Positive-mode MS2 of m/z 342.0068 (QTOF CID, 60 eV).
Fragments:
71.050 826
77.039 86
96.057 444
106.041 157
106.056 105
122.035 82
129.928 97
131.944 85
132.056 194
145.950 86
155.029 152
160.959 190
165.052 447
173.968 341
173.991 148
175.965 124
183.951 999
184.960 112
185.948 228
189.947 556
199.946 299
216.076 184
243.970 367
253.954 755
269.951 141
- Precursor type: [M+H]+
- Neutral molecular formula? C10H11BrF3N3O2
- SMILES: O=C(Nc1nn(CC(F)(F)F)cc1Br)C1CCCO1
